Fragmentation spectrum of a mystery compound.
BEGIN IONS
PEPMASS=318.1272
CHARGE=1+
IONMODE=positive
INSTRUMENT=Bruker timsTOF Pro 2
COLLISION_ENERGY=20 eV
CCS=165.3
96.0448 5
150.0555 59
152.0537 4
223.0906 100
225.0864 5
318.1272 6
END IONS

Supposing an [M+H]+ ion, M works out to 318.1272 - 1.0073 = 317.1199 Da.
Taking C16H19N3O2S from the 49 candidates at 10 ppm (+0.4 ppm error, RDBE 9).
Key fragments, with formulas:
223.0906 C11H15N2OS+, loss of C5H5NO
152.0537 C8H10NS+, loss of C8H10N2O2
150.0555 C8H8NO2+, loss of C8H12N2S
96.0448 C5H6NO+, loss of C11H14N2OS
Identified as O=C(CCn1ccccc1=O)N1CCCC(c2nccs2)C1 (molecular formula C16H19N3O2S).
